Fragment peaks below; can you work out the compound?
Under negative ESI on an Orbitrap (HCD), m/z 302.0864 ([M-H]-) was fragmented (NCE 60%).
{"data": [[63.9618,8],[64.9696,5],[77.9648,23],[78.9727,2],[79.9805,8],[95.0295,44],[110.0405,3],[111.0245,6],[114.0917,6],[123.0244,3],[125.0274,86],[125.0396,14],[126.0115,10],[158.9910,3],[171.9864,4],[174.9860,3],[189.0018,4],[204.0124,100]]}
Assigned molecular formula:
C13H18FNO4S
SMILES:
COc1ccc(F)cc1S(=O)(=O)NCC1(O)CCCC1
